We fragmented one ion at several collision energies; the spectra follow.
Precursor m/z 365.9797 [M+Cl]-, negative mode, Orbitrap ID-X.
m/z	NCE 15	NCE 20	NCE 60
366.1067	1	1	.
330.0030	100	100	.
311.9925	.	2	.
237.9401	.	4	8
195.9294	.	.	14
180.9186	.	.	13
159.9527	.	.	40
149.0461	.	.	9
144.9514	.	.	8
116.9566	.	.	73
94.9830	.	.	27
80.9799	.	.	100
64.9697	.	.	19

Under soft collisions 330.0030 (C13H13ClNO3S2-) leads; under hard collisions 80.9799 (C4HS-) leads.
Question: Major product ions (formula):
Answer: 330.0030 C13H13ClNO3S2-; 195.9294 C4H3ClNO2S2-; 180.9186 C4H2ClO2S2-; 159.9527 C4H2NO2S2-; 116.9566 C4H2ClS-; 80.9799 C4HS-; 64.9697 HO2S-
Question: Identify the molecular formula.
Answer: C13H14ClNO3S2
Question: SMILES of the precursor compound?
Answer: O=S(=O)(NCC(O)Cc1ccccc1)c1ccc(Cl)s1
